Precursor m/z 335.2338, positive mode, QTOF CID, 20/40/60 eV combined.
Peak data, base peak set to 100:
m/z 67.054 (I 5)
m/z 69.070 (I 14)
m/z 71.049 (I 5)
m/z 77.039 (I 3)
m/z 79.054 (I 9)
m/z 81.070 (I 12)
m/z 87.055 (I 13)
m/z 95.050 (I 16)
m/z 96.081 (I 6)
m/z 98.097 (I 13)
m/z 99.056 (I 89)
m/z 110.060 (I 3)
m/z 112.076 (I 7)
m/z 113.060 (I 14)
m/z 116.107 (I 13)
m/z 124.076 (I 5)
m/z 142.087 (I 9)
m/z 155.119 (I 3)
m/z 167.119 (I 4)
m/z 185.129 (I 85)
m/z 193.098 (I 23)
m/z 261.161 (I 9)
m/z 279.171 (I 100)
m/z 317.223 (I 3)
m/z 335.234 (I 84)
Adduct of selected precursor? [M+H]+
Which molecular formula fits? C19H30N2O3
What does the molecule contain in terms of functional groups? alcohol, urea, benzene ring
Identify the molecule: N-[2-(2-tert-butylphenoxy)ethyl]-3-(2-hydroxypropan-2-yl)azetidine-1-carboxamide
Proposed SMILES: CC(C)(C)c1ccccc1OCCNC(=O)N1CC(C(C)(C)O)C1
